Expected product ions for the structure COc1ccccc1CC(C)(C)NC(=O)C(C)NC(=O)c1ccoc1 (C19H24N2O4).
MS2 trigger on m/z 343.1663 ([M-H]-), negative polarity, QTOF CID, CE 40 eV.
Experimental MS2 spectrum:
S (>30%) at m/z 106.043 [C7H6O-].
M (5-30%) at m/z 153.068 [C7H9N2O2-] / 164.035 [C8H6NO3-].
W (<5%) at m/z 94.031 [C5H4NO-] / 108.045 [C6H6NO-] / 111.056 / 113.035 [C4H5N2O2-] / 121.066 [C8H9O-] / 136.040 [C7H6NO2-] / 181.063 [C8H9N2O3-] / 221.092 [C11H13N2O3-].
CCS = 181.2
